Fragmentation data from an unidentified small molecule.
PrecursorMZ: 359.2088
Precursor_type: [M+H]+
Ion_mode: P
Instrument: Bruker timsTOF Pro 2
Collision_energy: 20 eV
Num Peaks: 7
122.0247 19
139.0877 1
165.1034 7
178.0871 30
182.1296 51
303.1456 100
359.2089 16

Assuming [M+H]+, subtracting the adduct gives 359.2088 - 1.0073 = 358.2015 Da for the neutral.
44 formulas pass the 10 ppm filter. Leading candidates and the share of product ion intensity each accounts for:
C12H26N10OS +1.0 ppm, 100%
C17H31N2O4P -1.7 ppm, 100%
C19H26N4O3 +2.9 ppm, 100%
Result: C19H26N4O3 (+2.9 ppm, RDBE 9). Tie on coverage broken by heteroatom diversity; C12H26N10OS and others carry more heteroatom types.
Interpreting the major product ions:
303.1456 C15H19N4O3+, loss of butene (C4H8)
182.1296 C9H16N3O+, loss of C10H11NO2
178.0871 C10H12NO2+, loss of C9H15N3O
165.1034 C9H13N2O+, loss of C10H14N2O2
122.0247 C6H4NO2+, loss of C13H23N3O
Possible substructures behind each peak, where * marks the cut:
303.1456 *Oc1ncccc1C(=O)N1CCCC(c2nnc(C)o2)C1C
182.1296 *N1CCCC(c2nnc(C)o2)C1C
178.0871 *C(=O)c1cccnc1OCC(C)C
165.1034 *CCCC(c1nnc(C)o1)C(*)C
Correct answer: Cc1nnc(C2CCCN(C(=O)c3cccnc3OCC(C)C)C2C)o1 with formula C19H26N4O3
Be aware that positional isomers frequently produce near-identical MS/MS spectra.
